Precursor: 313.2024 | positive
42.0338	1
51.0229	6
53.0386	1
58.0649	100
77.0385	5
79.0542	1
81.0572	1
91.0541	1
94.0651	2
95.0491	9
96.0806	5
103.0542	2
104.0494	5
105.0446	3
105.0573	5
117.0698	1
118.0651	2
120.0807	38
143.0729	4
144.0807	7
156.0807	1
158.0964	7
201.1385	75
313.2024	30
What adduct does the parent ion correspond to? [M+H]+
Neutral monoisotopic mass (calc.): 312.1950
Which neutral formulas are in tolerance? C18H24N4O (+0.4 ppm), C14H29FO6 (+1.0 ppm), C8H22F2N10O (+1.6 ppm), C18H32S2 (+1.9 ppm), C13H24F4N4 (+4.5 ppm); 10 CHNOPSFCl formulas within 5 ppm
Molecular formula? C18H24N4O
Peak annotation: 201.1385 C13H17N2+; 120.0807 C8H10N+; 58.0649 C3H8N+
Connectivity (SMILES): CC(C)c1noc(CN2CC3CN(c4ccccc4)CC3C2)n1
Instrument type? Orbitrap ID-X, MSn scans merged into one pseudo-MS2
Collision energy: NCE 20/30/40/60 merged
